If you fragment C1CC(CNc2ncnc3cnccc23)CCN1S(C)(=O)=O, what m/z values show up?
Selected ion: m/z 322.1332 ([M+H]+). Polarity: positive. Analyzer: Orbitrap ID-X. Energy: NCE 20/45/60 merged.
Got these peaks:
69.0696|11 (C5H9+)
96.0805|8 (C6H10N+)
97.0883|5 (C6H11N+)
98.0961|21 (C6H12N+)
108.0111|6 (C2H6NO2S+)
122.0268|4 (C3H8NO2S+)
147.0664|20 (C7H7N4+)
176.0741|57 (C7H14NO2S+)
322.1331|100 (C14H20N5O2S+)
